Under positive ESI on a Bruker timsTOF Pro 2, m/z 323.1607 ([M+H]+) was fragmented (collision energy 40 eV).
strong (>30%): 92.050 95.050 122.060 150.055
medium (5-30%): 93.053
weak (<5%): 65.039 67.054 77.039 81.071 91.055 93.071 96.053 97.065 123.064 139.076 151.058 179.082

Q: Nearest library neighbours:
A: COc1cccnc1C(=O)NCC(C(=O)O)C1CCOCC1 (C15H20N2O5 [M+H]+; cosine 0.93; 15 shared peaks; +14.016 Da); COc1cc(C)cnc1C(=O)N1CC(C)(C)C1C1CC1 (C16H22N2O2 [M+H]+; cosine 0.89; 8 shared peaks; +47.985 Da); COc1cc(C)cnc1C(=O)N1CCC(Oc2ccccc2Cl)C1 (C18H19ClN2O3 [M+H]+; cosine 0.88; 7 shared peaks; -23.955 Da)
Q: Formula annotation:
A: C16H22N2O5
Q: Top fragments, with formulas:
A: 150.055 C8H8NO2+; 122.060 C7H8NO+; 92.050 C6H6N+
Q: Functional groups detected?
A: carboxylic acid; amide; methoxy; pyridine
Q: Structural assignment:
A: COc1cc(C)cnc1C(=O)NCC(C(=O)O)C1CCOCC1
